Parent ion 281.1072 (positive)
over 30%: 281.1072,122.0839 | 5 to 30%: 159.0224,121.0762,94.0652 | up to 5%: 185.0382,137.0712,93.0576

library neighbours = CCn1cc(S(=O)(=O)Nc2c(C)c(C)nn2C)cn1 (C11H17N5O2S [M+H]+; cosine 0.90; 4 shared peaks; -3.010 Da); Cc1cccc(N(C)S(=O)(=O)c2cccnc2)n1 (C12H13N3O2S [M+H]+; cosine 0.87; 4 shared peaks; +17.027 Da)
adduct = [M+H]+
neutral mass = 280.0994
candidate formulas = C13H22Cl2O2 (+0.9 ppm), C12H16N4O2S (+1.9 ppm), C9H17FN4O3S (-2.2 ppm), C10H18FN2O4P (+3.9 ppm), C17H13FN2O (-4.5 ppm); 16 CHNOPSFCl formulas within 5 ppm
formula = C12H16N4O2S
fragments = 185.0382 C7H9N2O2S+; 159.0224 C5H7N2O2S+; 122.0839 C7H10N2+; 121.0762 C7H9N2+; 94.0652 C6H8N+
smiles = CCn1cc(S(=O)(=O)N(C)c2cccc(C)n2)cn1
instrument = Orbitrap ID-X
collision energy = NCE 20%
